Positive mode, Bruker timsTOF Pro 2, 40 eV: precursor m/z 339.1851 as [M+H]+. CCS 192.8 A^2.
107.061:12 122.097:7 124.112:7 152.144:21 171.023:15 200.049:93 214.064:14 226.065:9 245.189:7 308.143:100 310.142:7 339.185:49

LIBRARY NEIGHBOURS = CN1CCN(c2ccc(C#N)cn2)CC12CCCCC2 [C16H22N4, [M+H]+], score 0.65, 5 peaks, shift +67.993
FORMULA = C16H26N4O2S
FRAGMENTS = 308.143 C15H22N3O2S+, 214.064 C8H12N3O2S+, 152.144 C10H18N+
SMILES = c1cc(S(=O)(=O)NC)cnc1N1CCC2(CCN(C)CC2)CC1
